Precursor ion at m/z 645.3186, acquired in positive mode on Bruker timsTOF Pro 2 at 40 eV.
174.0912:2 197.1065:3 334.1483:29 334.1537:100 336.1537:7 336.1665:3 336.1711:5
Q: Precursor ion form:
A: [2M+Na]+
Q: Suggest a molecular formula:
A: C18H21N3O2
Q: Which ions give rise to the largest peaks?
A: 334.1537 C18H21N3NaO2+
Q: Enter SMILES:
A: CCOc1ncccc1NC(=O)NC(c1ccccc1)C1CC1
